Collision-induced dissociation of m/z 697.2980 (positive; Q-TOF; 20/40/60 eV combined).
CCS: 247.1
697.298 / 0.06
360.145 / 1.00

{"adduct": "[2M+Na]+", "formula": "C18H19N5O2"}
